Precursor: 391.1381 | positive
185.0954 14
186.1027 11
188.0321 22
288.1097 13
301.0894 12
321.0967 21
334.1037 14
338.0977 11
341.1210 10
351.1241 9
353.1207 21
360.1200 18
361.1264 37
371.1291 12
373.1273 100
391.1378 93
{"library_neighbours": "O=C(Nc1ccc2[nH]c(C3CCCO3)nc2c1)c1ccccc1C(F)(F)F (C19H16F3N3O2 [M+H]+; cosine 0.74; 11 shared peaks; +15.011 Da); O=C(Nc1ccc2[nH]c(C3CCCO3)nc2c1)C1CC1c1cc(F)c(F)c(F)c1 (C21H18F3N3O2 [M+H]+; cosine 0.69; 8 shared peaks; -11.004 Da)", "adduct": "[M+H]+", "formula": "C19H17F3N4O2", "precursor_ion": "C19H18F3N4O2+", "fragments": "373.1273 C19H16F3N4O+, 361.1264 C18H16F3N4O+, 188.0321 C8H5F3NO+", "smiles": "Cc1ncc(C(F)(F)F)cc1C(=O)Nc1ccc2[nH]c(C3CCCO3)nc2c1", "instrument": "Bruker timsTOF Pro 2", "collision_energy": "40 eV", "ccs": "201.7"}
